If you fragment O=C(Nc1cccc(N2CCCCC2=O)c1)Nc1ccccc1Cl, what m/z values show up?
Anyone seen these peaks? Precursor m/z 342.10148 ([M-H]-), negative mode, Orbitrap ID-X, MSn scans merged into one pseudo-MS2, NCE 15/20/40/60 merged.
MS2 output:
strong (>30%): 90.03486 [C6H4N-] 126.01140 [C6H5ClN-] 189.10299 [C11H13N2O-]
medium (5-30%): 50.00351 [C3N-] 133.07696 [C8H9N2-] 159.05625 [C9H7N2O-]
weak (<5%): 41.99836 [CNO-] 107.06149 [C6H7N2-]
